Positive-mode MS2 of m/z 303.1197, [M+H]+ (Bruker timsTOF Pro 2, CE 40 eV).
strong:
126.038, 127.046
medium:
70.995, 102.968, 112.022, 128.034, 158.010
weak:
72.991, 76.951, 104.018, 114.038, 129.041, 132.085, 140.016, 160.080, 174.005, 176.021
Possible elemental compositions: C13H22N2O2S2 (+0.5 ppm), C13H17ClF2N4 (+4.8 ppm), C12H21ClF2O4 (+9.2 ppm), C15H20F2O2S (-9.2 ppm); 46 CHNOPSFCl formulas within 10 ppm. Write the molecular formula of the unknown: C13H22N2O2S2. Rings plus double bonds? 4. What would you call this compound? 2-[(2-ethyl-1,3-thiazol-4-yl)methanesulfinyl]-N-(2-methylpropyl)propanamide. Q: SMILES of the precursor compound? CCc1nc(CS(=O)C(C)C(=O)NCC(C)C)cs1.
